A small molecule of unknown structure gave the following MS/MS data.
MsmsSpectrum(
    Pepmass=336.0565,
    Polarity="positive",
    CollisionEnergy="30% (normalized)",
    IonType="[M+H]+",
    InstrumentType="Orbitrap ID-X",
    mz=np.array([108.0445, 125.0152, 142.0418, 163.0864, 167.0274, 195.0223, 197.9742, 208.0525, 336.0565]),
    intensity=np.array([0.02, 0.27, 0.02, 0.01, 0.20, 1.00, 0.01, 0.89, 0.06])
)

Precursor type [M+H]+; M(neutral) = 336.0565 - 1.0073 = 335.0492 Da.
46 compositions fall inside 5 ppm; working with C15H14ClN3O2S (-0.9 ppm; RDBE 10).
Fragment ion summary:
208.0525 C11H11ClNO+, loss of C4H4N2OS
195.0223 C8H7N2O2S+, loss of C7H8ClN
167.0274 C7H7N2OS+, loss of C8H8ClNO
125.0152 C7H6Cl+, loss of C8H9N3O2S; chlorobenzyl
Final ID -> O=C(CC1CSc2nccc(=O)n21)NCc1ccccc1Cl | C15H14ClN3O2S
